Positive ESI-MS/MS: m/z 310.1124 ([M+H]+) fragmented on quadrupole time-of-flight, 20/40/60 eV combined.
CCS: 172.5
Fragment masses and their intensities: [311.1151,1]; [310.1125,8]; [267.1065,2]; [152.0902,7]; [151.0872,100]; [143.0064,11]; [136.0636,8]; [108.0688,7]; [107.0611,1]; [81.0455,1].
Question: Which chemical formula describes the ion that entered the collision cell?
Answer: C15H18ClFN3O+
Question: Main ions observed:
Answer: 151.0872 C8H11N2O+, 143.0064 C7H5ClF+
Question: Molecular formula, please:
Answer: C15H17ClFN3O
Question: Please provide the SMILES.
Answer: CC(C)c1cc(C(=O)NCc2c(F)cccc2Cl)nn1C
